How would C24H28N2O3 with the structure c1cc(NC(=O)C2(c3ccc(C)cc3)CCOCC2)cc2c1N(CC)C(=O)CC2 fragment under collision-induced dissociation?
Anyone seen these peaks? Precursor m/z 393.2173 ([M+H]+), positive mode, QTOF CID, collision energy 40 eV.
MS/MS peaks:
105.071 [7] = C8H9+
117.071 [5] = C9H9+
119.086 [4] = C9H11+
131.086 [7] = C10H11+
145.102 [10] = C11H13+
147.081 [3] = C10H11O+
157.102 [4] = C12H13+
162.080 [5] = C9H10N2O+
175.113 [12] = C12H15O+
189.067 [3] = C10H9N2O2+
190.111 [6] = C11H14N2O+
191.118 [3] = C11H15N2O+
320.153 [5] = C20H20N2O2+
351.207 [3] = C22H27N2O2+
365.187 [14] = C22H25N2O3+
393.218 [100] = C24H29N2O3+
CCS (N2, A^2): 209.8
